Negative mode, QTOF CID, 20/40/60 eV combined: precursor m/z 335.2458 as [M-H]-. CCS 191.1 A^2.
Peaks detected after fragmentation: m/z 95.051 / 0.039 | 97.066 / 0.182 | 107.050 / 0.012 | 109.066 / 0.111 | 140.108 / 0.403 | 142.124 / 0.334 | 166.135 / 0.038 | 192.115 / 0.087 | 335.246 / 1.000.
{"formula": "C18H32N4O2", "smiles": "CCc1c(NC(=O)N(C)CC2CCCCC2O)cnn1CC(C)C"}
